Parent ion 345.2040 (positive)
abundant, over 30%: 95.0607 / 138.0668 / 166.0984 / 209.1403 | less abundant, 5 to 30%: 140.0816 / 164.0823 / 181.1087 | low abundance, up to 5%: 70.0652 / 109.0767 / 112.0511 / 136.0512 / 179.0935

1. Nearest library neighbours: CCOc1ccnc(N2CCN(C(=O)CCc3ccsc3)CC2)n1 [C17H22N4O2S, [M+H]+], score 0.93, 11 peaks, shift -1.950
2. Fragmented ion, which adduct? [M+H]+
3. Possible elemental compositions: C11H30Cl2N8 (-0.9 ppm), C9H26ClFN10O (+1.1 ppm), C17H24N6O2 (+1.9 ppm), C17H32N2OS2 (+3.2 ppm), C15H23F3N6 (+9.0 ppm); 39 CHNOPSFCl formulas within 10 ppm
4. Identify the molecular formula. C17H24N6O2
5. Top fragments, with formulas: 209.1403 C10H17N4O+, 138.0668 C6H8N3O+, 95.0607 C5H7N2+
6. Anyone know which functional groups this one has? amide, piperazine, pyrazole, pyrimidine
7. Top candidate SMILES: CCOc1ccnc(N2CCN(C(=O)CCc3cnn(C)c3)CC2)n1
8. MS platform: Bruker timsTOF Pro 2
9. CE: 40 eV
10. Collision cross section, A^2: 177.3
